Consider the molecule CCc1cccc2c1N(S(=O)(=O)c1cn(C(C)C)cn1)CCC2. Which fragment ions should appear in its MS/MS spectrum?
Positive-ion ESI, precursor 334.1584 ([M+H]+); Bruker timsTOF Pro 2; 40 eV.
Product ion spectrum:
131.074; 3
132.081; 4
146.098; 53
160.113; 10
161.121; 100
